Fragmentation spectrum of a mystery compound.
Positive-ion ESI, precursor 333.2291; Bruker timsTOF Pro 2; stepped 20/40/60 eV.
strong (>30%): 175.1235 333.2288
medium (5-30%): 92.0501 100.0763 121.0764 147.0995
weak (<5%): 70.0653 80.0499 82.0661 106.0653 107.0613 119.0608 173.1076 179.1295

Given [M+H]+, one obtains M = 333.2291 - 1.0073 = 332.2218 Da.
Even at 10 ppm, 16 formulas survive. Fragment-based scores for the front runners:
C18H28N4O2 +1.8 ppm, 96%
C11H25FN10O +6.4 ppm, 34%
C13H26F2N8 -9.1 ppm, 28%
C14H24N10 +9.9 ppm, 93%
Top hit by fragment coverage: C18H28N4O2 [+1.8 ppm, RDBE 7]
Explaining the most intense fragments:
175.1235 C11H15N2+, loss of C7H14N2O2
121.0764 C7H9N2+, loss of C11H20N2O2
106.0653 C7H8N+, loss of C11H21N3O2
100.0763 C5H10NO+, loss of C13H19N3O; methylene-morpholinium
92.0501 C6H6N+, loss of C12H23N3O2
Matched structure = N,4-dimethyl-N-{1-[(pyridin-4-yl)methyl]piperidin-4-yl}morpholine-2-carboxamide, C18H28N4O2, CN1CCOC(C(=O)N(C)C2CCN(Cc3ccncc3)CC2)C1
